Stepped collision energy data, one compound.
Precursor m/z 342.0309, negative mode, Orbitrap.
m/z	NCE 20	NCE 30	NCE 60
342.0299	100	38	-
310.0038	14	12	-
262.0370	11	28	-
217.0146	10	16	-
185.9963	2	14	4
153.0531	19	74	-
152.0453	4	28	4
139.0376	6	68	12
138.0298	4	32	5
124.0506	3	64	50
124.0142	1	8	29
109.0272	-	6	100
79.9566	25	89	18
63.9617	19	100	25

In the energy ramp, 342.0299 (C13H13ClN3O4S-) starts as the base peak and 109.0272 (C4H3N3O-) ends as it.
Q: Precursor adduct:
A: [M-H]-
Q: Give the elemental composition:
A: C13H14ClN3O4S
Q: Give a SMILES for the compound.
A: COc1ncc(NS(=O)(=O)Cc2cccc(Cl)c2)c(OC)n1
